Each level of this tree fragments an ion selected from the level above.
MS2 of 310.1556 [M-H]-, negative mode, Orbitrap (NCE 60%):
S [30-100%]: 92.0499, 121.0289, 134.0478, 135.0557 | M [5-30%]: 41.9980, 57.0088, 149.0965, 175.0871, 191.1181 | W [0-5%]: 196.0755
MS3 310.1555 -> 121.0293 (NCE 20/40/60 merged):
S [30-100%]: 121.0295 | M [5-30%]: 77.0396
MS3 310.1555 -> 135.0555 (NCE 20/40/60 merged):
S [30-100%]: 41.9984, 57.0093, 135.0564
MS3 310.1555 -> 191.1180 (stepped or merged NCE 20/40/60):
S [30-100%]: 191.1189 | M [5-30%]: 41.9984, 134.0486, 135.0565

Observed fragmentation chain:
C18H20N3O2- -(C11H13NO)-> C7H7N2O-
C18H20N3O2- -(C7H5NO)-> C11H15N2O-
Q: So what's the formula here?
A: C18H21N3O2
Q: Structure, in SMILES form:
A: CC(C)(C)N(NC(=O)Nc1ccccc1)C(=O)c1ccccc1
